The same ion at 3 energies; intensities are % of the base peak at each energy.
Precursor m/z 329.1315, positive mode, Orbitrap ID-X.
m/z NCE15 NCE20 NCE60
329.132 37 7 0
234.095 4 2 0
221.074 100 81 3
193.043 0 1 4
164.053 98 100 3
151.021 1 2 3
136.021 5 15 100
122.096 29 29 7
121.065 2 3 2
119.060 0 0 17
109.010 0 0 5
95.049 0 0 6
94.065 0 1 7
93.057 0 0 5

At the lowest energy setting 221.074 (C11H13N2OS+) is the base peak; at the highest, 136.021 (C7H6NS+) is.
- Fragmented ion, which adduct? [M+H]+
- Which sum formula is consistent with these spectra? C18H20N2O2S
- Annotated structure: CCN(C(=S)NC(=O)COc1ccc(C)cc1)c1ccccc1
